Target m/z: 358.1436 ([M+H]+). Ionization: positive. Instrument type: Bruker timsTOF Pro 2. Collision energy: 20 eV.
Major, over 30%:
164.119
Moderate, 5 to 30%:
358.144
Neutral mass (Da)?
357.1356
Which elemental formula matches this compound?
C18H20ClN5O
Annotated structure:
c1cn[nH]c1C1CCCN(CCc2nc(-c3cccc(Cl)c3)no2)C1
